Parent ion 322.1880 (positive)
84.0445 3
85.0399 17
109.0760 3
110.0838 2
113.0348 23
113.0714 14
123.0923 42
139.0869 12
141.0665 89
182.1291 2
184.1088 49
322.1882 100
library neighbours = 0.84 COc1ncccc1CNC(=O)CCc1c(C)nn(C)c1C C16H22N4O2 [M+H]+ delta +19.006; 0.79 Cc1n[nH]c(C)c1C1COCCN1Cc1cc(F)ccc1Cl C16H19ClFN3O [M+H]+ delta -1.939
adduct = [M+H]+
candidate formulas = C12H24FN5O4 (-1.6 ppm), C15H23N5O3 (+2.0 ppm), C13H25F2N5S (+2.6 ppm), C15H31NO2S2 (+3.4 ppm), C12H27N5O3S (-8.5 ppm); 16 CHNOPSFCl formulas within 10 ppm
formula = C15H23N5O3
fragments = 184.1088 C8H14N3O2+; 141.0665 C6H9N2O2+; 123.0923 C7H11N2+
smiles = Cc1n[nH]c(C)c1C1COCCN1CCCN1C(=O)CNC1=O
instrument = Bruker timsTOF Pro 2
collision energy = stepped 20/40/60 eV
ccs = 172.8
